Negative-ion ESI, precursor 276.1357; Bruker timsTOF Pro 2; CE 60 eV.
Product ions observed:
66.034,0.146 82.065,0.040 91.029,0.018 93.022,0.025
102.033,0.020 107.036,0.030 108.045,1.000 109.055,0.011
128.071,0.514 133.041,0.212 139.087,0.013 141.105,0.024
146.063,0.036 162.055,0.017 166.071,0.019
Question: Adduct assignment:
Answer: [M-H]-
Question: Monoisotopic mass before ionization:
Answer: 277.1426
Question: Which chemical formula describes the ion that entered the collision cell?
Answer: C14H18N3O3-
Question: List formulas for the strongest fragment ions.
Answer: 133.041 C7H5N2O-, 108.045 C6H6NO-, 82.065 C5H8N-, 66.034 C4H4N-
Question: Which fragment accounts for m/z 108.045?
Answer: C6H6NO-
Question: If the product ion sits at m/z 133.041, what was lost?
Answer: C7H13NO2
Question: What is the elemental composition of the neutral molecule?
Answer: C14H19N3O3
Question: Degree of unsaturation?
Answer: 7
Question: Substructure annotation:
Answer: amide; pyridine; piperidine
Question: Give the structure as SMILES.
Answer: CNC(=O)C1CCCCN1C(=O)c1ccc(C)[nH]c1=O
